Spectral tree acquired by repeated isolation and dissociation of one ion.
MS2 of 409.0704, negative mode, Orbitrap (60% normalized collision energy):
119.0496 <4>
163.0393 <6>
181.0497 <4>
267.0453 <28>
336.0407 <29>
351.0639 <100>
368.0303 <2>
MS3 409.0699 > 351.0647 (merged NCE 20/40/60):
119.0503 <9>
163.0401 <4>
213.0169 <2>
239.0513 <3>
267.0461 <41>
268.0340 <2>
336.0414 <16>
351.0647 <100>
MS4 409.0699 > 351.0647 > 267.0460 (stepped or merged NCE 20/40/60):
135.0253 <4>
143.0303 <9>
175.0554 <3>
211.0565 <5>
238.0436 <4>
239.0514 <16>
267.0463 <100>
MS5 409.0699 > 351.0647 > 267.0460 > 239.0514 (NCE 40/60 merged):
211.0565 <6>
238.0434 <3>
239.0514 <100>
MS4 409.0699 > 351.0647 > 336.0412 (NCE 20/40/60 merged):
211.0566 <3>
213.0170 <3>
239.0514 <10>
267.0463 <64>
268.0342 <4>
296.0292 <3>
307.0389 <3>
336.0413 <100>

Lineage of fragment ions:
C20H13F4O5- -(C2H2O2)-> C18H11F4O3- -(C2H3F3)-> C16H8FO3- -(CO)-> C15H8FO2-
C20H13F4O5- -(C2H2O2)-> C18H11F4O3- -(CH3)-> C17H8F4O3-
Which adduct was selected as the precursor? [M-H]-. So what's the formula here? C20H14F4O5. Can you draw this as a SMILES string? CCc1cc2c(=O)c(-c3ccc(F)cc3)c(C(F)(F)F)oc2cc1OCC(=O)O.
